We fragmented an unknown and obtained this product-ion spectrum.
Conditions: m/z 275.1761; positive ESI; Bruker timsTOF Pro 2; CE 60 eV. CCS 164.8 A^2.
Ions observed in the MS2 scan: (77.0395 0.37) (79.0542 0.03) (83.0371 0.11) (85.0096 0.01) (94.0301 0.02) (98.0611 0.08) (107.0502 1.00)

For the [M+H]+ case the neutral comes to 275.1761 - 1.0073 = 274.1688 Da.
There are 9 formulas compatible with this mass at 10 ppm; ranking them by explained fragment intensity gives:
C13H23FN2O3 -1.6 ppm, 100%
C9H19FN8O +8.2 ppm, 100%
C16H22N2O2 +2.5 ppm, 99%
C9H22N8S 0.0 ppm, 95%
Parsimony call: C16H22N2O2 (+2.5 ppm, RDBE 7) beats C13H23FN2O3, which covers the fragments equally but needs more heteroatom kinds.
Working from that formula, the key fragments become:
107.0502 C7H7O+, loss of C9H16N2O; hydroxybenzyl
98.0611 C5H8NO+, loss of C11H15NO
83.0371 C4H5NO+, loss of C12H18NO
77.0395 C6H5+, loss of C10H18N2O2; phenyl
Matched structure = [(2-ethyl-1,3-oxazol-5-yl)methyl]({[4-(propan-2-yloxy)phenyl]methyl})amine, C16H22N2O2, CCc1ncc(CNCc2ccc(OC(C)C)cc2)o1
